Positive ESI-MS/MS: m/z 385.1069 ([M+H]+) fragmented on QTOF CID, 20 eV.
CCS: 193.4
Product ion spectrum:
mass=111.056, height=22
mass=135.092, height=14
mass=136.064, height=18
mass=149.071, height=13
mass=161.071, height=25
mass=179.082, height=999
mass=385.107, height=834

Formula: C19H17ClN4O3
Groups: benzene ring; furan; imidazole; aryl chloride
Smiles: Cc1cc(Cl)cc2cc(-c3noc(C4CCOC4c4nccn4C)n3)oc12
Name: 3-(5-chloro-7-methyl-1-benzofuran-2-yl)-5-[(2R,3R)-2-(1-methyl-1H-imidazol-2-yl)oxolan-3-yl]-1,2,4-oxadiazole
